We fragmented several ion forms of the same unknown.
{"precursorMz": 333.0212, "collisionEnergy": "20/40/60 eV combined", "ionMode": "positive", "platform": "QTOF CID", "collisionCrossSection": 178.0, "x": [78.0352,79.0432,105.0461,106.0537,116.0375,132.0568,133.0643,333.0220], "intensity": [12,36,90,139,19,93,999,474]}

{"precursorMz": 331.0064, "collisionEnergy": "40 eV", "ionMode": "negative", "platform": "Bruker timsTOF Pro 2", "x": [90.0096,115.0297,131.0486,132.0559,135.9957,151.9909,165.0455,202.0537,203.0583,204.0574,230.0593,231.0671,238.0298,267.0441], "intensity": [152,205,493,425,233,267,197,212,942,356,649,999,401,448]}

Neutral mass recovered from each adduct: 332.0139 from 333.0212 as [M+H]+, 332.0137 from 331.0064 as [M-H]-.
Q: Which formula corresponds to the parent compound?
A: C14H9ClN4O2S
Q: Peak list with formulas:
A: from the [M+H]+ precursor, 132.0568 C7H6N3+
Q: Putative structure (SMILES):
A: N#Cc1ccc(S(=O)(=O)Nc2cccc3[nH]ncc23)c(Cl)c1
